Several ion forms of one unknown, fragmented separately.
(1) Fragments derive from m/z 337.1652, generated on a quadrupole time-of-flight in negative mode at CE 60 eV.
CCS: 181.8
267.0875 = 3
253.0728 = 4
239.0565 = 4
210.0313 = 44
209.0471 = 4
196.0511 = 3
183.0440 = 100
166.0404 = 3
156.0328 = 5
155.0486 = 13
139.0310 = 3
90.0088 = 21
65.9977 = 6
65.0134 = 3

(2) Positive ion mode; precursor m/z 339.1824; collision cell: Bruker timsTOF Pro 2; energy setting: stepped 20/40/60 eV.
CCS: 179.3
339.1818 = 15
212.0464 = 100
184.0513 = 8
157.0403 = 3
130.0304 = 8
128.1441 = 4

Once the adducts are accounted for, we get 338.1725 from 337.1652 as [M-H]-; 338.1751 from 339.1824 as [M+H]+.
Formula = C19H22N4O2
Fragments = from the [M-H]- precursor, 267.0875 C14H11N4O2-; 253.0728 C13H9N4O2-; 239.0565 C12H7N4O2-; 210.0313 C11H4N3O2-; 209.0471 C11H5N4O-
Name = 3-(2,6-dimethylazepane-1-carbonyl)-1H,5H-pyrazolo[1,5-a]quinazolin-5-one
Smiles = CC1CCCC(C)N(C(=O)c2c[nH]n3c2nc(=O)c2ccccc23)C1
